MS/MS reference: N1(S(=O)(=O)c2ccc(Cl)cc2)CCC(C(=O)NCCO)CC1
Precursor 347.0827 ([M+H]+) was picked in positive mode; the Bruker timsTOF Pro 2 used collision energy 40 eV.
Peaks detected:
82.065 / 16 (C5H8N+) | 98.060 / 3 (C5H8NO+) | 111.000 / 49 (C6H4Cl+) | 112.076 / 3 (C6H10NO+) | 139.007 / 6 | 174.962 / 100 (C6H4ClO2S+) | 203.988 / 30 (C7H7ClNO2S+) | 258.035 / 15 (C11H13ClNO2S+)
